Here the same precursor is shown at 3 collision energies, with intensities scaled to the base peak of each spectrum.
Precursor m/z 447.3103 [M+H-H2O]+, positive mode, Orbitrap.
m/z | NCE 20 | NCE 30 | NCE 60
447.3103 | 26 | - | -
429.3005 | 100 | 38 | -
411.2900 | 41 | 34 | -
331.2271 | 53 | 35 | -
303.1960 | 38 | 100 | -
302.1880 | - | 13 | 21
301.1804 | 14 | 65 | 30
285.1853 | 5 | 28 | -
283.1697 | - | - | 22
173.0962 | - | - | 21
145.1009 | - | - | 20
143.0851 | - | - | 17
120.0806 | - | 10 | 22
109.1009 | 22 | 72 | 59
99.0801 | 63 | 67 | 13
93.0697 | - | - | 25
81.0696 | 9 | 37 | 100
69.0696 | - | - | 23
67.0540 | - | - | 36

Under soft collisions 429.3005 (C27H41O4+) leads; under hard collisions 81.0696 (C6H9+) leads.
fragments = 429.3005 C27H41O4+, 411.2900 C27H39O3+, 331.2271 C21H31O3+, 303.1960 C19H27O3+, 302.1880 C19H26O3+, 301.1804 C19H25O3+, 285.1853 C19H25O2+, 283.1697 C19H23O2+
formula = C27H44O6
np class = Terpenoids > Steroids > Ecdysteroids
smiles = CC(C(O)CCC(C)(C)O)C1CCC2(O)C3=CC(=O)C4CC(O)C(O)CC4(C)C3CCC12C
reported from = Polypodium vulgare, Polypodium virginianum, Rhaponticum carthamoides, among others
